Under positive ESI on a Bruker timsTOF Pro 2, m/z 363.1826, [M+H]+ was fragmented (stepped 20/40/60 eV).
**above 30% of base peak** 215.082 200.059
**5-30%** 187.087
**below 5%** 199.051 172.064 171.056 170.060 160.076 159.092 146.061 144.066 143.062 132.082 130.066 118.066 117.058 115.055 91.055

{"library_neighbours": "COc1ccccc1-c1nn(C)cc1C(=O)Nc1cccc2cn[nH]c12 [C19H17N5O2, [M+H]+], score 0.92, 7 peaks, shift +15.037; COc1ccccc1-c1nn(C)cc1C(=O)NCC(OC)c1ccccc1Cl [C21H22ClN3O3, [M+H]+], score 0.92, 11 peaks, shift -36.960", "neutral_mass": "362.1743", "formula": "C21H22N4O2", "fragments": "215.082 C12H11N2O2+; 200.059 C11H8N2O2+; 187.087 C11H11N2O+; 172.064 C10H8N2O+; 146.061 C9H8NO+", "smiles": "COc1ccccc1-c1nn(C)cc1C(=O)N1CCN(C)c2ccccc21"}
